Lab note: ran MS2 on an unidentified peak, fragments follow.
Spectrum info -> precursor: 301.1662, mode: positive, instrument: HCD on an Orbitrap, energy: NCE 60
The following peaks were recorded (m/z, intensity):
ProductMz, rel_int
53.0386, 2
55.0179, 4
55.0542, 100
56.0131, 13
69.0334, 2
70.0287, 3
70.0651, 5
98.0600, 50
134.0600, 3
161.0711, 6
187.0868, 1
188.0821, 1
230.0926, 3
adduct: [M+H]+
formula: C16H20N4O2
smiles: O=C(N1CCCC1)N1CCN(c2nc3ccccc3o2)CC1
